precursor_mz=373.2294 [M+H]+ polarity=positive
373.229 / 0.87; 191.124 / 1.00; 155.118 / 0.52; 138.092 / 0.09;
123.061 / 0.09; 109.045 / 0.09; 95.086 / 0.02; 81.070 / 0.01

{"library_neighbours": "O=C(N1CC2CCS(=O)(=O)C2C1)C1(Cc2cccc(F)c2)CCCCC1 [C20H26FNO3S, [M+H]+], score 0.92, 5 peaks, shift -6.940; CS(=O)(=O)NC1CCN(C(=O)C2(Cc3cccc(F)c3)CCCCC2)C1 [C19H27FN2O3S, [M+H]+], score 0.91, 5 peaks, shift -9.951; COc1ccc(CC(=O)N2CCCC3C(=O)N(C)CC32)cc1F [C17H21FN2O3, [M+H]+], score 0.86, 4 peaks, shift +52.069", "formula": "C22H29FN2O2", "fragments": "191.124 C13H16F+; 155.118 C8H15N2O+; 138.092 C8H12NO+; 123.061 C8H8F+; 109.045 C7H6F+", "groups": "amide; lactam; benzene ring; aryl fluoride", "smiles": "O=C1CCC(NC(=O)C2(Cc3cccc(F)c3)CCCCC2)C2(CCC2)N1", "instrument": "Bruker timsTOF Pro 2", "collision_energy": "20 eV", "ccs": "184.9"}
